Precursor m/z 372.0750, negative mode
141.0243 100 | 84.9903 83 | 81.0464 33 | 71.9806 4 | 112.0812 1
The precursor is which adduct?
[M-H]-
Which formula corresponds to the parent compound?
C14H14F3N5O2S
Which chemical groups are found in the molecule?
amide; thioether; benzene ring; trifluoromethyl
Structure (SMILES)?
n1nc(SCC(=O)NCc2ccccc2OC(F)(F)F)n(C2CC2)n1
Common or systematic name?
2-[(1-cyclopropyl-1H-1,2,3,4-tetrazol-5-yl)sulfanyl]-N-{[2-(trifluoromethoxy)phenyl]methyl}acetamide
Instrument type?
Bruker timsTOF Pro 2
CE:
40 eV
Collision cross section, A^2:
177.5
